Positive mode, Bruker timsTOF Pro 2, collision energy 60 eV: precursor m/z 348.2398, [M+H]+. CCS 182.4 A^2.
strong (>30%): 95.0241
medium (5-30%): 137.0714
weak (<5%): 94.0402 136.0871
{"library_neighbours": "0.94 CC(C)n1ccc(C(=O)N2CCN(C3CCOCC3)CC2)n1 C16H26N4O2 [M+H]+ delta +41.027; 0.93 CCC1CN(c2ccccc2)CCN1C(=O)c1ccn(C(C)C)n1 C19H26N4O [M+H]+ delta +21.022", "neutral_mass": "347.2321", "formula": "C18H29N5O2", "fragments": "137.0714 C7H9N2O+, 95.0241 C4H3N2O+", "name": "N-cyclohexyl-4-[1-(propan-2-yl)-1H-pyrazole-3-carbonyl]piperazine-1-carboxamide", "smiles": "CC(C)n1ccc(C(=O)N2CCN(C(=O)NC3CCCCC3)CC2)n1"}
